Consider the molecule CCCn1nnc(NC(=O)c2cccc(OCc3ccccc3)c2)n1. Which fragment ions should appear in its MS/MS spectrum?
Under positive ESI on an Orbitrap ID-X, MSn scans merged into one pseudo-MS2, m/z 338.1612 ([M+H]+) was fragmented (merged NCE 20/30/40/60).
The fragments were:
91.0540 100
65.0385 45
338.1608 40
211.0754 8
63.0229 5
51.0229 5
296.1144 4
121.0282 4
41.0386 3
320.1505 3
155.0852 2
